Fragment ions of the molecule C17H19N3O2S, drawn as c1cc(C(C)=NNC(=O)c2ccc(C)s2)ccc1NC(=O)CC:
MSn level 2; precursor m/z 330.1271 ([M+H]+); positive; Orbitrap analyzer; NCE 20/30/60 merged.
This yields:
65.0382|27.1%  93.0331|9.1%  125.0054|10.8%  133.0757|14.6%  134.0598|9.3%  148.0754|10.5%  189.1022|100.0%  330.1266|51.1%
